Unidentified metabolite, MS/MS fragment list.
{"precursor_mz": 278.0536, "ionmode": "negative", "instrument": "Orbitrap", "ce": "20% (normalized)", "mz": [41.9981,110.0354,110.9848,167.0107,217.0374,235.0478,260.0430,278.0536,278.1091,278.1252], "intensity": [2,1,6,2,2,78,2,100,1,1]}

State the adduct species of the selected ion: [M-H]-. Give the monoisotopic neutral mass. 279.0620. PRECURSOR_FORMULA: C8H13N3O6P-. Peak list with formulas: 235.0478 C7H12N2O5P-; 110.9848 CH4O4P-. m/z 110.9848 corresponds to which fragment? CH4O4P-. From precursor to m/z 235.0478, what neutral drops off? CHNO. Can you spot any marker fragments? 41.9981 = cyanate. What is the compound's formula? C8H14N3O6P. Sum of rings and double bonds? 4. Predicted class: Diazines / Pyrimidines and pyrimidine derivatives. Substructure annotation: alcohol; pyrimidine. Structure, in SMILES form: Nc1ccn(CC(CO)OCP(=O)(O)O)c(=O)n1. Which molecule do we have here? Cidofovir.
